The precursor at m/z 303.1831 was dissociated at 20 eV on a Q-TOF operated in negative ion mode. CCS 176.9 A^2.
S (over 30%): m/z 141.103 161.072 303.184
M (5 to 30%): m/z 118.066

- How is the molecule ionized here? [M-H]-
- Formulas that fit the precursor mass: C16H24N4O2 (+1.5 ppm), C14H29N2O3P (-4.0 ppm), C15H29ClN2O2 (-4.5 ppm), C14H23F3N4 (+9.5 ppm), C13H28N4O2S (-9.6 ppm); 12 CHNOPSFCl formulas within 10 ppm
- Proposed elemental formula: C16H24N4O2
- Calculated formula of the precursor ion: C16H23N4O2-
- Sum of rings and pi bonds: 7
- Which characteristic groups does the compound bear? urea; benzene ring
- What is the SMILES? CC(NC(=O)NC1CCCCC1)c1ccc(NC(N)=O)cc1
